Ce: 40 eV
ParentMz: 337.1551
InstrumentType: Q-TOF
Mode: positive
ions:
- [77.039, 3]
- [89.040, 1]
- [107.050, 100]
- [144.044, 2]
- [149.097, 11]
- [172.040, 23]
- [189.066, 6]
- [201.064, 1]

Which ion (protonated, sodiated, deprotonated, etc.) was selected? [M+H]+
Neutral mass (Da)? 336.1474
Precursor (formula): C20H21N2O3+
Which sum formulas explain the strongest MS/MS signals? 189.066 C10H9N2O2+, 172.040 C10H6NO2+, 149.097 C10H13O+, 107.050 C7H7O+
Determine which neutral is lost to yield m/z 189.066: C10H12O
What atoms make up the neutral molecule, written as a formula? C20H20N2O3
What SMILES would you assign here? CCCOc1ccc(CNC(=O)c2c[nH]c(=O)c3ccccc23)cc1
